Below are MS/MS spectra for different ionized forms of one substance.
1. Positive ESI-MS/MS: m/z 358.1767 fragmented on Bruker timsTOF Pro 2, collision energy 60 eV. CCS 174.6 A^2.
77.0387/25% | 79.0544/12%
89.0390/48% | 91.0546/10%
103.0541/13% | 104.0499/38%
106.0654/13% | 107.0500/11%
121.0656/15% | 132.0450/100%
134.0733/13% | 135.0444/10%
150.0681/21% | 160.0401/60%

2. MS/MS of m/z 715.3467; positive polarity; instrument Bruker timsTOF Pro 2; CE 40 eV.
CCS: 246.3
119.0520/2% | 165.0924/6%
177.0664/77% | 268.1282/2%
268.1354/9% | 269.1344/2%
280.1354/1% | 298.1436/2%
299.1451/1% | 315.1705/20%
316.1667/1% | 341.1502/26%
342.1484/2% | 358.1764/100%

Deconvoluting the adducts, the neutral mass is 357.1694 from 358.1767 as [M+H]+, 357.1697 from 715.3467 as [2M+H]+.
Formula: C19H23N3O4
Fragments: from the [M+H]+ precursor, 160.0401 C9H6NO2+; 132.0450 C8H6NO+; 104.0499 C7H6N+; 89.0390 C7H5+; 77.0387 C6H5+
Smiles: COc1ccc(CCNC(=O)c2ccc(CNC(N)=O)cc2)cc1OC
Name: 4-[(carbamoylamino)methyl]-N-[2-(3,4-dimethoxyphenyl)ethyl]benzamide
